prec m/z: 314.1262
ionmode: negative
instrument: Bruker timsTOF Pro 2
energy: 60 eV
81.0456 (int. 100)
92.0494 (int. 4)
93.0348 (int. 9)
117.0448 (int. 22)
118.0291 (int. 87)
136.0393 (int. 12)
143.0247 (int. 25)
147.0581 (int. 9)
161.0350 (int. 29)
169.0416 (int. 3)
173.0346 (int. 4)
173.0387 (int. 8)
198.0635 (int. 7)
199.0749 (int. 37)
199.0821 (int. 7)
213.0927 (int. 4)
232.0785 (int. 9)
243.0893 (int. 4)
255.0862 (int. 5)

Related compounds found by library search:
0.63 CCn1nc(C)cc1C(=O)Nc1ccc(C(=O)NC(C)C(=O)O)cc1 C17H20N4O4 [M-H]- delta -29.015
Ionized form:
[M-H]-
What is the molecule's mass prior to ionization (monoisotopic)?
315.1331
Best-fit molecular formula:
C15H17N5O3
double_bond_equivalents:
10
Groups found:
amide; benzene ring; pyrazole
2D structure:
Cn1nccc1C(=O)Nc1ccc(C(=O)NCCC(N)=O)cc1
